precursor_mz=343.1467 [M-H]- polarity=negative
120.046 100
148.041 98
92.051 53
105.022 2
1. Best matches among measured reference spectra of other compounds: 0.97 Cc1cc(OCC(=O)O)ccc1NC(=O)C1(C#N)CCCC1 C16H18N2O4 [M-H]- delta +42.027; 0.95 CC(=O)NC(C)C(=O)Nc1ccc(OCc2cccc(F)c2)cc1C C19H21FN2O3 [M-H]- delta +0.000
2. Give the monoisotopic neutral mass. 344.1536
3. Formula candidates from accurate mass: C21H25ClO2 (-1.0 ppm), C19H21FN2O3 (+1.0 ppm), C13H22FN6O2P (+4.0 ppm); 60 CHNOPSFCl formulas within 10 ppm
4. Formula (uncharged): C19H21FN2O3
5. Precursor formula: C19H20FN2O3-
6. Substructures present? amide; benzene ring; aryl fluoride
7. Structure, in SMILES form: CCC(=O)NCC(=O)Nc1ccc(OCc2cccc(F)c2)cc1C
8. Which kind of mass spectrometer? Bruker timsTOF Pro 2
9. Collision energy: 60 eV
10. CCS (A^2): 195.6
